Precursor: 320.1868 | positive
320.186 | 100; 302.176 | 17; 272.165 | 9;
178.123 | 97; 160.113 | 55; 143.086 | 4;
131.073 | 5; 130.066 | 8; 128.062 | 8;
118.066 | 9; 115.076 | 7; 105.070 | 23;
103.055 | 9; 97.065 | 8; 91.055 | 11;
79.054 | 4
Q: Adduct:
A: [M+H]+
Q: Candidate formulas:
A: C15H26FNO5 (+0.1 ppm), C18H25NO4 (+3.7 ppm), C8H23F2N7O4 (+4.9 ppm), C13H26ClN5O2 (+6.3 ppm), C19H26FNS (+7.9 ppm); 21 CHNOPSFCl formulas within 10 ppm
Q: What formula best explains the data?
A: C18H25NO4
Q: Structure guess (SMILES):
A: CC1CN(C(=O)C(O)C2CCOCC2)CC(c2ccccc2)O1
Q: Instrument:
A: Bruker timsTOF Pro 2
Q: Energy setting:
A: 20/40/60 eV combined
